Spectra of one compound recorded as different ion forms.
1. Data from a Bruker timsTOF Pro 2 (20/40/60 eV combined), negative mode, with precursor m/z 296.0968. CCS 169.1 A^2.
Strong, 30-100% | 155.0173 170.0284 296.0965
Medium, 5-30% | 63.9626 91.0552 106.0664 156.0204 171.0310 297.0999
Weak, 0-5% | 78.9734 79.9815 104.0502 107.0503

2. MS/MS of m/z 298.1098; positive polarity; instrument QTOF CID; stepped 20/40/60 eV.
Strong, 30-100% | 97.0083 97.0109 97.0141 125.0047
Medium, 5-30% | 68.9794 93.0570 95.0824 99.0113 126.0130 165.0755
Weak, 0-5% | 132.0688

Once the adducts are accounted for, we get 297.1041 from 296.0968 as [M-H]-, 297.1025 from 298.1098 as [M+H]+.
Proposed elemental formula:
C14H19NO4S
Note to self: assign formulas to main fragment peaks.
from the [M-H]- precursor, 170.0284 C7H8NO2S-; 155.0173 C7H7O2S-; 106.0664 C7H8N-; 91.0552 C7H7-; 63.9626 O2S-
Structure, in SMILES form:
Cc1ccc(S(=O)(=O)NC2(C(=O)O)CCCCC2)cc1
